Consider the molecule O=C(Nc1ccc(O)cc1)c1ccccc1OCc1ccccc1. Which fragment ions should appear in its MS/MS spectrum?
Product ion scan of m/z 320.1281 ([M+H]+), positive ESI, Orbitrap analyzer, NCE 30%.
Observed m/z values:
200.107; 6
122.060; 2
121.028; 14
107.049; 3
91.054; 100
